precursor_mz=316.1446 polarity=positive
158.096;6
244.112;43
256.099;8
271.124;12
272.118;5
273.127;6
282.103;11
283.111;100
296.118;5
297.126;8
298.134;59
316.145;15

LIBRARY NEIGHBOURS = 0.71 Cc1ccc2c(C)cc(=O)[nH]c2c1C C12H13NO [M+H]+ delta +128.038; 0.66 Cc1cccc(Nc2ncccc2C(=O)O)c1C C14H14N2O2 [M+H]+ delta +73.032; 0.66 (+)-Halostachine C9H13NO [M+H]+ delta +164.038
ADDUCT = [M+H]+
FORMULA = C20H17N3O
FRAGMENTS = 298.134 C20H16N3+; 283.111 C19H13N3+; 282.103 C19H12N3+
SMILES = Cc1cc(C)c2[nH]c(=O)c(-c3[nH]cnc3-c3ccccc3)cc2c1
NAME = DIPQUO
INSTRUMENT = Orbitrap ID-X
COLLISION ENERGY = NCE 60
